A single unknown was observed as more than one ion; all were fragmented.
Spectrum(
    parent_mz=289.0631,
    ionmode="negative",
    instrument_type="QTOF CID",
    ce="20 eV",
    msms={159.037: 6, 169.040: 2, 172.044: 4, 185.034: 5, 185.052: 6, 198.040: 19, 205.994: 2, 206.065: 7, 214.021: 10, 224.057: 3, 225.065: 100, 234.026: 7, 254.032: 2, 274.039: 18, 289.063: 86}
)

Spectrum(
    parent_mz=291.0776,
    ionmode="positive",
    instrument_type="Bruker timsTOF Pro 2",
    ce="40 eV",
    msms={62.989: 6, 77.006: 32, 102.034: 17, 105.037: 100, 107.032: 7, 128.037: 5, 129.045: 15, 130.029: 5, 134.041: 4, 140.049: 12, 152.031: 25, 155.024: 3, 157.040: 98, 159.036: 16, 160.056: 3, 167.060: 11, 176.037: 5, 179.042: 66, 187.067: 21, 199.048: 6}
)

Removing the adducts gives 290.0704 from 289.0631 as [M-H]-, 290.0703 from 291.0776 as [M+H]+.
Formula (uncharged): C12H13F3N2OS. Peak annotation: from the [M+H]+ precursor, 179.042 C9H5F2N2+, 159.036 C9H4FN2+, 105.037 C4H9OS+, 102.034 C7H4N+, 77.006 C2H5OS+. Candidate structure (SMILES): CS(=O)CCCNc1ccc(C(F)(F)F)c(C#N)c1.
